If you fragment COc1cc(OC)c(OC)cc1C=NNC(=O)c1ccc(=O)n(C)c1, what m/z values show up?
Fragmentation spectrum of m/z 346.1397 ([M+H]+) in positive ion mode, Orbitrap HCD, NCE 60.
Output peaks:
# BIG PEAKS (over 30%)
136.0389 [C7H6NO2+]
# MID-SIZE PEAKS (5 to 30%)
80.0491 [C5H6N+], 95.0122, 108.0440 [C6H6NO+], 110.0596 [C6H8NO+], 152.0464, 164.0340, 179.0573 [C9H9NO3+]
